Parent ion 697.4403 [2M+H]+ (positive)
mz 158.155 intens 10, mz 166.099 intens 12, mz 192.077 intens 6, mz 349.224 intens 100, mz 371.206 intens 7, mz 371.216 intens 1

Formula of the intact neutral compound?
C18H28N4O3
Peak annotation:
349.224 C18H29N4O3+; 192.077 C9H10N3O2+; 166.099 C8H12N3O+; 158.155 C9H20NO+
Which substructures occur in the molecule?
amide; urea; pyridine
Predicted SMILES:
CN(C)C(=O)c1ccnc(NC(=O)NCC(C)(C)C2CCOCC2)c1
MS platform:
Bruker timsTOF Pro 2
Which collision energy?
40 eV
CCS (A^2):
261.0
